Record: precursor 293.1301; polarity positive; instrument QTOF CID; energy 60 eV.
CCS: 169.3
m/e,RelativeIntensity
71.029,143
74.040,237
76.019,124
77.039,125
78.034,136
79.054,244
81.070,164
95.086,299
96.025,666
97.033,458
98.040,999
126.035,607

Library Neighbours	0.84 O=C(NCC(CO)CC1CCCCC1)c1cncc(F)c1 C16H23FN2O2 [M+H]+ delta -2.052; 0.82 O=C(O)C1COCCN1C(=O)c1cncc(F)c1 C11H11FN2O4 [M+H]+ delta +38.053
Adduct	[M+H]+
Neutral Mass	292.1223
Candidate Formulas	C10H20F4N2OS (-1.5 ppm), C15H17FN2O3 (+1.7 ppm), C11H16N8S (+3.3 ppm), C12H21ClF4O (+3.8 ppm), C8H20N8S2 (-8.3 ppm); 30 CHNOPSFCl formulas within 10 ppm
Formula	C15H17FN2O3
Smiles	O=C(O)C1CC2CCCCC2N1C(=O)c1cncc(F)c1
